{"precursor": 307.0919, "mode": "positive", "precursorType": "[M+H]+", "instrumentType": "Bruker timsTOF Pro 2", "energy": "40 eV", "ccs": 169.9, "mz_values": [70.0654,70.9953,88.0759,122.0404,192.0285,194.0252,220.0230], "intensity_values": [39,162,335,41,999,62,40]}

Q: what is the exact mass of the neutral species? 306.0838
Report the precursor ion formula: C15H16FN2O2S+
Major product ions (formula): 220.0230 C11H7FNOS+; 192.0285 C10H7FNS+; 88.0759 C4H10NO+
Fragment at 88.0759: C4H10NO+
Observed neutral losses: C4H9NO (morpholine) to 220.0230
Give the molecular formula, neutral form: C15H15FN2O2S
Calc. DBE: 9
Identify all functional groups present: amide; benzene ring; morpholine; thiazole; aryl fluoride
Any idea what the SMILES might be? O=C(Cc1csc(-c2cccc(F)c2)n1)N1CCOCC1
Proposed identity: 2-[2-(3-fluorophenyl)-1,3-thiazol-4-yl]-1-(morpholin-4-yl)ethan-1-one
